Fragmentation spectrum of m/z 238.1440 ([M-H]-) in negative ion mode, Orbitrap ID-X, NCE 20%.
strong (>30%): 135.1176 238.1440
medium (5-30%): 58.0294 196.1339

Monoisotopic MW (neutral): 239.1521. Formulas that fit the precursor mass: C8H22ClN5O (0.0 ppm), C7H22N5O2P (+0.7 ppm), C13H21NO3 (-3.6 ppm); 5 CHNOPSFCl formulas within 5 ppm. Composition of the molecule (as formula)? C13H21NO3. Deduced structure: CCCC=CC=CCC(CC(=O)O)NC(C)=O. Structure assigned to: (5E,7E)-3-acetamidoundeca-5,7-dienoic acid.
